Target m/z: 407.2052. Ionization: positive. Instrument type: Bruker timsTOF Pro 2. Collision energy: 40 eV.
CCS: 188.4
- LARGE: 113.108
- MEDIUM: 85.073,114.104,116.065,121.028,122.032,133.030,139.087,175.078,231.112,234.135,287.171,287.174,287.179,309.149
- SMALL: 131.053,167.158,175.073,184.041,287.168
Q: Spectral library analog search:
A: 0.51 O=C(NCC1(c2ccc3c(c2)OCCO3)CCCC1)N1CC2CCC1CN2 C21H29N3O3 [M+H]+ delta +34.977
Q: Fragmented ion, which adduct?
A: [M+Na]+
Q: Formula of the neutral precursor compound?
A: C21H28N4O3
Q: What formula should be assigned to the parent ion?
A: C21H28N4NaO3+
Q: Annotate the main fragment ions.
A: 287.174 C17H23N2O2+, 133.030 C8H5O2+, 121.028 C7H5O2+, 114.104 C5H12N3+, 113.108 C6H13N2+
Q: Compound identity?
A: 1-[2-(cyclopropylmethoxy)benzoyl]-4-[1-(3-ethyl-1,2,4-oxadiazol-5-yl)ethyl]piperazine
Q: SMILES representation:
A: CCc1noc(C(C)N2CCN(C(=O)c3ccccc3OCC3CC3)CC2)n1
